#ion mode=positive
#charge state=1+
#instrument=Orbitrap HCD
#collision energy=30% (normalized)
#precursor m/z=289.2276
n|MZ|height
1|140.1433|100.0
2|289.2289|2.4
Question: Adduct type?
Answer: [M+H]+
Question: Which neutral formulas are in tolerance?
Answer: C18H28N2O (+0.6 ppm), C15H29FN2O2 (-3.4 ppm)
Question: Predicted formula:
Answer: C18H28N2O
Question: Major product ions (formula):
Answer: 140.1433 C9H18N+
Question: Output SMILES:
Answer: CCCCN1CCCCC1C(=O)Nc1c(C)cccc1C
Question: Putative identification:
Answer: Levobupivacaine
